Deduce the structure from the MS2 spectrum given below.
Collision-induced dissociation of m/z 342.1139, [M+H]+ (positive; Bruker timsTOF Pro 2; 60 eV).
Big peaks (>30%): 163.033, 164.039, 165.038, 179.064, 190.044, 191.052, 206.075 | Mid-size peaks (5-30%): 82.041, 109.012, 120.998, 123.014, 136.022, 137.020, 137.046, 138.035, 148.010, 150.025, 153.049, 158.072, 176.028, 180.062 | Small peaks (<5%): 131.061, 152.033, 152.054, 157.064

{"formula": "C15H15N7OS", "name": "3-[1-({6-ethylthieno[2,3-d]pyrimidin-4-yl}amino)ethyl]-7H,8H-[1,2,4]triazolo[4,3-a]pyrazin-8-one", "smiles": "c1(CC)cc2c(NC(C)c3nnc4c(=O)[nH]ccn34)ncnc2s1"}
